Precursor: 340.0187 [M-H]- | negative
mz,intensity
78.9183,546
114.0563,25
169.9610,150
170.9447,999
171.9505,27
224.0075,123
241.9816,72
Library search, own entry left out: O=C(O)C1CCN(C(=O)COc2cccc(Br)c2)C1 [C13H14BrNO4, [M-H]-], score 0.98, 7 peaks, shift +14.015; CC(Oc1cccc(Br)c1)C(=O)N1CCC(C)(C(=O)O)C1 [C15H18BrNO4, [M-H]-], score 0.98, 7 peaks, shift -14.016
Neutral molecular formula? C14H16BrNO4
Which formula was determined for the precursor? C14H15BrNO4-
Any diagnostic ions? 78.9183 = bromide
Structure, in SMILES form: CC(Oc1cccc(Br)c1)C(=O)N1CCC(C(=O)O)C1
Instrument: Bruker timsTOF Pro 2
Energy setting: 40 eV
CCS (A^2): 183.1
